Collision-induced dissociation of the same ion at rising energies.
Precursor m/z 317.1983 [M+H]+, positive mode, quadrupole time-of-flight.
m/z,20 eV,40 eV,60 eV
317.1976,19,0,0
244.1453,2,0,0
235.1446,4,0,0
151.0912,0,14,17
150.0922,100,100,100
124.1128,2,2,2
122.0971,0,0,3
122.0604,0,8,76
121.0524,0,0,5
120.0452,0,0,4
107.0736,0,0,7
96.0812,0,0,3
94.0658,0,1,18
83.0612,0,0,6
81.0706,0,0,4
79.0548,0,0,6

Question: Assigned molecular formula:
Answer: C17H24N4O2
Question: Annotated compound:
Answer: 1-ethyl-2,5-dimethyl-N-[(2S,3S)-2-(1-methyl-1H-pyrazol-5-yl)oxolan-3-yl]-1H-pyrrole-3-carboxamide
Question: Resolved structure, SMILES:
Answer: CCn1c(C)cc(C(=O)NC2CCOC2c2ccnn2C)c1C
